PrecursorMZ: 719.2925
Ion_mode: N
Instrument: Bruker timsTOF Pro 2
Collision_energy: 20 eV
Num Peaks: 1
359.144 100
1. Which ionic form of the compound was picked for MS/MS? [2M-H]-
2. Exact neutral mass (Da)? 360.1508
3. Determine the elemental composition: C19H24N2O3S
